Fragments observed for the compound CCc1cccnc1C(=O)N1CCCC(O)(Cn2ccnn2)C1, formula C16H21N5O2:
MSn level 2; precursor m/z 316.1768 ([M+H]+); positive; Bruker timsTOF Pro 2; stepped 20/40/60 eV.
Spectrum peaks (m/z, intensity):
Big peaks (>30%): 106.066 [C7H8N+] / 316.177 [C16H22N5O2+]
Mid-size peaks (5-30%): 258.161 / 134.061 [C8H8NO+] / 229.135 [C14H17N2O+] / 78.035 [C5H4N+] / 288.172 / 77.039 [C6H5+] / 217.134 [C13H17N2O+] / 96.082 [C6H10N+]
Small peaks (<5%): 79.055 [C6H7+] / 233.130 [C13H17N2O2+]
